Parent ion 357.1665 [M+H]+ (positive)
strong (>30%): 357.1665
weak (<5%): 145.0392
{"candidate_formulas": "C17H20N6O3 (-1.3 ppm), C9H22ClFN10O2 (-2.1 ppm), C11H26Cl2N8O (-4.0 ppm); 37 CHNOPSFCl formulas within 5 ppm", "formula": "C17H20N6O3", "smiles": "n12ccnc1ccc(C(=O)N1CC(OC)CC1c1n[nH]c(=O)n1CC)c2", "instrument": "Orbitrap ID-X", "collision_energy": "NCE 20%"}
